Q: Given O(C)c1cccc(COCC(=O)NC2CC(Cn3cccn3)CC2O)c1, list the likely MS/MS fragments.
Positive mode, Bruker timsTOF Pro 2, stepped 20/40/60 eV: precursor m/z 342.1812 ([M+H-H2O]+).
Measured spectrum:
121.065, 100%; 342.181, 80%; 91.055, 35%; 77.039, 16%; 79.054, 13%
147.093, 8%; 69.045, 8%
CCS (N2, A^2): 178.7
